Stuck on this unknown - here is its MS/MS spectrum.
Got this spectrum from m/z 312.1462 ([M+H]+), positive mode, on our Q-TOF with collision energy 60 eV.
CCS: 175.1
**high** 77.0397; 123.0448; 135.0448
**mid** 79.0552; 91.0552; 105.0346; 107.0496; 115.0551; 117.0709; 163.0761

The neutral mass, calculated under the [M+H]+ assumption, is 312.1462 - 1.0073 = 311.1389 Da.
formula_candidates=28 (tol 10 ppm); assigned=C16H17N5O2; error=+2.2 ppm; rdbe=11
How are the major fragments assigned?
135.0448 C8H7O2+, loss of C8H11N5
123.0448 C7H7O2+, loss of C9H11N5
105.0346 C7H5O+, loss of C9H13N5O
79.0552 C6H7+, loss of C10H11N5O2
77.0397 C6H5+, loss of C10H13N5O2; phenyl
Compound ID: N-[(3,4-dihydro-2H-1,5-benzodioxepin-7-yl)methyl]-2-methyl-2H-pyrazolo[3,4-d]pyrimidin-4-amine; molecular formula C16H17N5O2; SMILES Cn1cc2c(NCc3ccc4c(c3)OCCCO4)ncnc2n1
